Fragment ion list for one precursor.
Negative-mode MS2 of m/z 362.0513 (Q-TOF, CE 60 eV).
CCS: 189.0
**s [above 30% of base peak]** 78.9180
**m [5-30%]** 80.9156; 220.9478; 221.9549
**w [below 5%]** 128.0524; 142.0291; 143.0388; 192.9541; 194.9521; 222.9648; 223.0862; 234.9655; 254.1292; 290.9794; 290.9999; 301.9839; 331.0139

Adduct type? [M-H]-. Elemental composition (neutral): C16H18BrN3O2. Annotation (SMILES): CNC1CCCN(C(=O)c2cc(=O)c3cc(Br)ccc3[nH]2)C1.
